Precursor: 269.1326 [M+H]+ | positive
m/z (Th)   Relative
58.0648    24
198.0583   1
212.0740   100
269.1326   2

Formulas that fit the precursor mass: C21H16 (+0.5 ppm), C13H17F5 (+1.1 ppm), C13H20N2O2S (+2.9 ppm), C11H25O3PS (-3.3 ppm), C10H19ClF2N4 (-4.9 ppm); 11 CHNOPSFCl formulas within 5 ppm. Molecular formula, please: C13H20N2O2S. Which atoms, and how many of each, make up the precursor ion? C13H21N2O2S+. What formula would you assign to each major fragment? 212.0740 C10H14NO2S+; 58.0648 C3H8N+. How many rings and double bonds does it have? 5. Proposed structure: COC(=O)c1c(N)sc2c1CC(C)(C)NC2(C)C. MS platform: Orbitrap ID-X. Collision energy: NCE 15.
